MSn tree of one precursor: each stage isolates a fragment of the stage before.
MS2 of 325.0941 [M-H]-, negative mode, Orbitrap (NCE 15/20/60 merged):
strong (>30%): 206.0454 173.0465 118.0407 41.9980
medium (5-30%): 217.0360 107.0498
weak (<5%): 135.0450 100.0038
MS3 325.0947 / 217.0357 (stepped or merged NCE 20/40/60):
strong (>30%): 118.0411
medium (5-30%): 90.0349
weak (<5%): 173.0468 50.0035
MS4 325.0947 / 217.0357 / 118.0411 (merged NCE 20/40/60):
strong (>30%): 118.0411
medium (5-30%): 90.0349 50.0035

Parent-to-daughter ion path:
C16H13N4O4-, minus C7H8O gives C9H5N4O3-, minus C3HNO3 gives C6H4N3-
Formula	C16H14N4O4
Smiles	O=C(NC(C(=O)O)n1nnc2ccccc21)OCc1ccccc1
